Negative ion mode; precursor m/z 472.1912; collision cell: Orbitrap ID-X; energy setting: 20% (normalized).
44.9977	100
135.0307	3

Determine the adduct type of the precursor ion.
[M+HCOO]-
Candidate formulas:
C23H29N3O3S (+0.1 ppm), C15H30F5N3O3S (+0.5 ppm), C21H23F2N7O (-0.5 ppm), C18H24F3N7O2 (-3.2 ppm), C20H36ClF2NS2 (-3.7 ppm); 61 CHNOPSFCl formulas within 5 ppm
Based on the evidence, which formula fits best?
C23H29N3O3S
Resolved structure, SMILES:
CN(C)S(=O)(=O)c1cccc2c1CCN(C(=O)NCC1(Cc3ccccc3)CC1)C2
